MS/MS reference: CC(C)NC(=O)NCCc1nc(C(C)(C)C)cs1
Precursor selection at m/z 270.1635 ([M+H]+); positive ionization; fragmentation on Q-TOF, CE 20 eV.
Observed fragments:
above 30% of base peak: 211.091 [C10H15N2OS+] | 5-30%: 168.085 [C9H14NS+] / 185.111 [C9H17N2S+] / 213.087 / 270.164 [C13H24N3OS+] | below 5%: 156.084 [C8H14NS+]
Ion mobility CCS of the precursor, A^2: 165.0
